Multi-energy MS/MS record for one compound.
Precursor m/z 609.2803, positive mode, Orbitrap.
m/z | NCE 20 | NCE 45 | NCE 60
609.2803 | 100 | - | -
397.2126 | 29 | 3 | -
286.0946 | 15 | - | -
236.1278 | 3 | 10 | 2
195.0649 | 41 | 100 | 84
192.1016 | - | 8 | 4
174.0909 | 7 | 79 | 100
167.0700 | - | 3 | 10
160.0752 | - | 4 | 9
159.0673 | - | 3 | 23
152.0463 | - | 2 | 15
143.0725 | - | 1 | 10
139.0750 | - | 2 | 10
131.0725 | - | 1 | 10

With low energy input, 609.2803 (C33H41N2O9+) is the prominent product ion; with high energy input, 174.0909 (C11H12NO+) is.
{"adduct": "[M+H]+", "formula": "C33H40N2O9", "class": "Yohimbine alkaloids", "smiles": "COC(=O)C1C2CC3c4[nH]c5cc(OC)ccc5c4CCN3CC2CC(OC(=O)c2cc(OC)c(OC)c(OC)c2)C1OC", "name": "reserpine", "main_genus": "Rauvolfia"}
